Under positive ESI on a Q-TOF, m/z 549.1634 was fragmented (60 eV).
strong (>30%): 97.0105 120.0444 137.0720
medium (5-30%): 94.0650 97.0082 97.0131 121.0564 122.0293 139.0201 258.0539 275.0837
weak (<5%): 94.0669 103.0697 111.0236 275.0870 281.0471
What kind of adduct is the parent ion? [2M+H]+
Write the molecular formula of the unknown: C14H14N2O2S
Precursor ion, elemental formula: C28H29N4O4S2+
Can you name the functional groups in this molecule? amide; benzene ring; thiophene
Assigned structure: NC(=O)c1ccc(NC(=O)CCc2ccsc2)cc1
